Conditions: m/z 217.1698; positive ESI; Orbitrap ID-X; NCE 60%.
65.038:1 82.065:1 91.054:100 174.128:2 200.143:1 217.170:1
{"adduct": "[M+H]+", "formula": "C14H20N2", "fragments": "91.054 C7H7+", "smiles": "NC1CC2CCC(C1)N2Cc1ccccc1"}
